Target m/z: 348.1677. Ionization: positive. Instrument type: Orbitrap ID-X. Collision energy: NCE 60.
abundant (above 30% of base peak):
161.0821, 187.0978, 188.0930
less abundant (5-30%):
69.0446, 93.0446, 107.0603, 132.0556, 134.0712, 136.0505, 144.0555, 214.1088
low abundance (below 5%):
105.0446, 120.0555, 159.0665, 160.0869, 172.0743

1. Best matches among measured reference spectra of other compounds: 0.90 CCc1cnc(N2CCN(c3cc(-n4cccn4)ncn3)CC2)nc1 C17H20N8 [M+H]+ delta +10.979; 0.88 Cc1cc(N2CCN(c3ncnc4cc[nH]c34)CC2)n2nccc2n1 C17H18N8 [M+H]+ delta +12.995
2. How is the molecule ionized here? [M+H]+
3. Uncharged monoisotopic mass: 347.1607
4. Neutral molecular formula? C17H17N9
5. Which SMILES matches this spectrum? c1cnn(-c2cc(N3CCN(c4nccn5nccc45)CC3)ncn2)c1
